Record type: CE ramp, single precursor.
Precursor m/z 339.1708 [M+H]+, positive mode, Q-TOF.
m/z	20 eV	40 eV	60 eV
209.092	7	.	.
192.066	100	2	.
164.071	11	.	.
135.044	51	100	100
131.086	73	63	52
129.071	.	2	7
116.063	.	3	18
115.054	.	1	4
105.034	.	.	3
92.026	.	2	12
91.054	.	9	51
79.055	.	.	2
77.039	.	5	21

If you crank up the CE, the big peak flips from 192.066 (C10H10NO3+) to 135.044 (C8H7O2+).
Suggest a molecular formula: C20H22N2O3. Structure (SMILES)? COc1ccccc1C(=O)NCC(=O)NC1c2ccccc2CC1C.
